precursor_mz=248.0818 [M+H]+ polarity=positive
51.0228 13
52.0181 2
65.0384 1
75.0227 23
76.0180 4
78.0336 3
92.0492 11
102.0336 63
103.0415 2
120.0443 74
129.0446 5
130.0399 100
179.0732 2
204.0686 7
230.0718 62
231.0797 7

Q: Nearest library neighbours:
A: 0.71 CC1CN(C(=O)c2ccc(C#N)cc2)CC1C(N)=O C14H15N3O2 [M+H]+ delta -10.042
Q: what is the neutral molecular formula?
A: C15H9N3O
Q: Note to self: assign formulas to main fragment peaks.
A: 230.0718 C15H8N3+
Q: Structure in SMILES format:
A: O=Nc1c2[nH]c3ccccc3nc-2c2ccccc12
Q: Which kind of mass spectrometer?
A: Orbitrap ID-X
Q: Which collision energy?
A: 60% (normalized)
